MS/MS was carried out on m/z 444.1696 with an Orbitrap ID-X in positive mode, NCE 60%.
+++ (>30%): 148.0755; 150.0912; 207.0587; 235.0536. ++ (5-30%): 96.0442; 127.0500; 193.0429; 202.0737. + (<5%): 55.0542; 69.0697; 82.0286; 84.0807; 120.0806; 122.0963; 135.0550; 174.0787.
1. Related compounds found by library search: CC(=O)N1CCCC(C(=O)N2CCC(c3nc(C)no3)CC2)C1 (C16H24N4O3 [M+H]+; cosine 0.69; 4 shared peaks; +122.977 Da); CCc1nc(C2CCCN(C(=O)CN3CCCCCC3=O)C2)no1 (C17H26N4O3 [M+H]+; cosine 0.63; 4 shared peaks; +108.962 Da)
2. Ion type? [M+H]+
3. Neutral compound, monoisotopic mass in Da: 443.1627
4. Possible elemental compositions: C21H25N5O4S (-0.9 ppm), C20H23FN7O2P (-2.6 ppm), C22H21N9S (-3.9 ppm), C14H30N5O7PS (+4.4 ppm), C12H26ClN9O7 (-4.6 ppm); 101 CHNOPSFCl formulas within 5 ppm
5. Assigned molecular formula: C21H25N5O4S
6. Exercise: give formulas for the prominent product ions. 235.0536 C11H11N2O2S+, 207.0587 C10H11N2OS+, 150.0912 C9H12NO+, 148.0755 C9H10NO+, 127.0500 C5H7N2O2+
7. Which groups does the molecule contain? amide; methoxy; thioether; piperidine; pyrimidine
8. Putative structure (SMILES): COc1cnc(OC2CCN(C(=O)CC3CSc4nc5c(c(=O)n43)CCC5)CC2)nc1
